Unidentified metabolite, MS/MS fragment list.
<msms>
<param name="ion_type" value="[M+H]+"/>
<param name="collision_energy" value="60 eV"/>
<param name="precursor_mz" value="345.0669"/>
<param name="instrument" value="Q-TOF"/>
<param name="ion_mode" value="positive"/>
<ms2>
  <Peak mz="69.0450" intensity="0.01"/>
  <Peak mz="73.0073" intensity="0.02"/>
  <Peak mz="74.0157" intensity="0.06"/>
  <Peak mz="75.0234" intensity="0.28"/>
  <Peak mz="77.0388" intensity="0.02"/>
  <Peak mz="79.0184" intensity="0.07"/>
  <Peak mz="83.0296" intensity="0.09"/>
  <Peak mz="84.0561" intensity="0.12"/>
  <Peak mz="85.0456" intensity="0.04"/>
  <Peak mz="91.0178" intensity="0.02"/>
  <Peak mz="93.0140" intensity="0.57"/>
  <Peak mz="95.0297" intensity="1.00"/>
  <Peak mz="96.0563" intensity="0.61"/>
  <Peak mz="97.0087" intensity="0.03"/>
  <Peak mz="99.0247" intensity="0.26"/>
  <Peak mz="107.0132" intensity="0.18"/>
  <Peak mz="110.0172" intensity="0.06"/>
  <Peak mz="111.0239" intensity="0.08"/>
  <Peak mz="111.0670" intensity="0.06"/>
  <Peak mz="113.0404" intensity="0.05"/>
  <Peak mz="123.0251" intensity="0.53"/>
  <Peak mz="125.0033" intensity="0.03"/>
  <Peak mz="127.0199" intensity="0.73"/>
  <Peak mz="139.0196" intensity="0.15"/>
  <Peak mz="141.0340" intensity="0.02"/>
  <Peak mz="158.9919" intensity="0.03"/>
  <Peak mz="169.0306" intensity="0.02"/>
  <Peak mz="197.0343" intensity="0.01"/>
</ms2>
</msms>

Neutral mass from [M+H]+: 345.0669 - 1.0073 = 344.0596 Da.
Mass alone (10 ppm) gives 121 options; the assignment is C12H13FN4O5S, error +1.6 ppm, RDBE 8.
Annotated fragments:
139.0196 C7H4FO2+, loss of C5H10N4O3S
123.0251 C7H4FO+, loss of C5H10N4O4S
95.0297 C6H4F+, loss of C6H10N4O5S
93.0140 C6H2F+, loss of C6H12N4O5S
75.0234 C6H3+, loss of C6H11FN4O5S
Structural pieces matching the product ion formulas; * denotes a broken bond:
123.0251 *COc1ccc(*)cc1F
95.0297 *c1ccc(*)c(F)c1
93.0140 *c1ccc(*)c(F)c1
The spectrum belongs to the C12H13FN4O5S compound Cn1ncnc1CNS(=O)(=O)c1ccc(OCC(=O)O)c(F)c1.
